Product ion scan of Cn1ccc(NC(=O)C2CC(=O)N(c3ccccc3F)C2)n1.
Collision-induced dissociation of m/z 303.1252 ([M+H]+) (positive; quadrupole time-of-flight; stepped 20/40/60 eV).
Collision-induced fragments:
large [30-100%]	124.057,134.072,180.078
medium [5-30%]	77.040,98.072,152.083,303.126
small [0-5%]	108.057,162.067,285.115
Collision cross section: 169.3
